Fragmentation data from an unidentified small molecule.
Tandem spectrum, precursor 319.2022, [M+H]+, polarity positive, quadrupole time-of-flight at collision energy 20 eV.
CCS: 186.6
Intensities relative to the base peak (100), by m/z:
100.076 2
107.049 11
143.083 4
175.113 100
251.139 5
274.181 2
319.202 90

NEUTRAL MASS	318.1943
PRECURSOR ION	C18H27N2O3+
FRAGMENTS	251.139 C13H19N2O3+, 175.113 C12H15O+, 143.083 C6H11N2O2+, 107.049 C7H7O+
DIAGNOSTIC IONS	100.076 = methylene-morpholinium
FORMULA	C18H26N2O3
RDBE	7
GROUPS	amide, tertiary amine, benzene ring, morpholine
SMILES	CC1CN(Cc2cccc(OC3CCCC3)c2)CC(C(N)=O)O1
